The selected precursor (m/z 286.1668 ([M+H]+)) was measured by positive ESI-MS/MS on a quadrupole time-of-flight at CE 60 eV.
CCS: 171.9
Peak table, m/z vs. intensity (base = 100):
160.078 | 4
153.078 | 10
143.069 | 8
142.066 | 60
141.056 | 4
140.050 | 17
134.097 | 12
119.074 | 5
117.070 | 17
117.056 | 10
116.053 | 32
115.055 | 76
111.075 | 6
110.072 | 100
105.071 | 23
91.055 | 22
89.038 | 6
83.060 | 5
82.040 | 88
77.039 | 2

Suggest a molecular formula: C15H19N5O
Structure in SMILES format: C(=O)(NCc1nncn1CC)N1CCc2ccccc2C1
